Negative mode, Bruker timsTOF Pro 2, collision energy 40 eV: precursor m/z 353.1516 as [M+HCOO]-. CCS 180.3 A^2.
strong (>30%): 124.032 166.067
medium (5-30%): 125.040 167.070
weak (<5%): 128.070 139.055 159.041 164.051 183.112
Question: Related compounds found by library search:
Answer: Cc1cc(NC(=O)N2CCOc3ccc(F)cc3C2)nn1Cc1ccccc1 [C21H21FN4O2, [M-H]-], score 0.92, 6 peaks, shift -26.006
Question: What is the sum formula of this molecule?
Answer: C16H21FN2O3
Question: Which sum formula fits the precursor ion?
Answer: C17H22FN2O5-
Question: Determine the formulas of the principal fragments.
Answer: 166.067 C9H9FNO-; 128.070 C6H10NO2-; 125.040 C7H6FO-
Question: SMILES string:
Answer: CC1(C)COCC1NC(=O)N1CCOc2cc(F)ccc2C1
Question: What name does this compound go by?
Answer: N-(4,4-dimethyloxolan-3-yl)-8-fluoro-2,3,4,5-tetrahydro-1,4-benzoxazepine-4-carboxamide
